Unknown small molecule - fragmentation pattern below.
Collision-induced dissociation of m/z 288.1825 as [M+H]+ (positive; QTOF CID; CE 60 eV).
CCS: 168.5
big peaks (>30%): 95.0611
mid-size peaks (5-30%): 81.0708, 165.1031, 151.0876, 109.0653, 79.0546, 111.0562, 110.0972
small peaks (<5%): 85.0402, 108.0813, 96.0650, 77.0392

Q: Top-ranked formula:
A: C15H21N5O
Q: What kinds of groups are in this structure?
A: tertiary amine, pyrrolidine, pyrazole
Q: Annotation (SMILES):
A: Cc1nnc(C23CCCC2CN(Cc2n[nH]cc2C)C3)o1
